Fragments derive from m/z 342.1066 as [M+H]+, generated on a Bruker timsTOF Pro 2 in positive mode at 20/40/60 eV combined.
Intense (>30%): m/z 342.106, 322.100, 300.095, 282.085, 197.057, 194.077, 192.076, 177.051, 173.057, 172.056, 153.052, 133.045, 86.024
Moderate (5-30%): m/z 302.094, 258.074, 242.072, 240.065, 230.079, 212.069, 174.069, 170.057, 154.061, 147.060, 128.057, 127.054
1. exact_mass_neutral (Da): 341.0987
2. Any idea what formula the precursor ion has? C15H15F3N3O3+
3. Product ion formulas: 177.051 C11H7F2+, 173.057 C9H8F3+, 153.052 C9H7F2+, 133.045 C9H6F+, 86.024 C3H4NO2+
4. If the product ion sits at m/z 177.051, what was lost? C4H8FN3O3
5. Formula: C15H14F3N3O3
6. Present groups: amide, alcohol, benzene ring, pyrrolidine, trifluoromethyl
7. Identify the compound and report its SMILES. Cc1nc(C(=O)N2CC(O)CC2c2ccccc2C(F)(F)F)no1
